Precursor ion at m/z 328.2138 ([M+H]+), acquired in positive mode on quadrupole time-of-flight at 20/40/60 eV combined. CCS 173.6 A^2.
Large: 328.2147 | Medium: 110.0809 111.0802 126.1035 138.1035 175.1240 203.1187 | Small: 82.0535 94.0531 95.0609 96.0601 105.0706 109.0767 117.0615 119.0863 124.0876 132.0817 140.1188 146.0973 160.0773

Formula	C18H25N5O
Smiles	Cc1ccccc1C1C(=O)NCCN1Cc1cnc(N(C)C)n1C
